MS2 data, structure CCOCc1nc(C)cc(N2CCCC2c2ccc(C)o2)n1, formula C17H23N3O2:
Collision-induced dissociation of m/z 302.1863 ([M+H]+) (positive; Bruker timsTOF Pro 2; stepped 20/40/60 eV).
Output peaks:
strong (>30%): 220.1450 [C12H18N3O+] 302.1874 [C17H24N3O2+]
medium (5-30%): 91.0550 [C7H7+] 106.0532 [C6H6N2+] 115.0548 [C9H7+] 117.0704 [C9H9+] 135.0803 [C9H11O+] 137.0954 [C9H13O+] 168.1137 [C8H14N3O+]
weak (<5%): 77.0395 [C6H5+] 79.0551 [C6H7+] 105.0709 [C8H9+] 107.0591 [C6H7N2+] 109.0740 122.0717 [C6H8N3+] 152.0952 [C8H12N2O+] 174.1027 [C10H12N3+] 180.1137 [C9H14N3O+] 181.1214 256.1454 [C15H18N3O+]
Ion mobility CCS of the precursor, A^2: 176.1
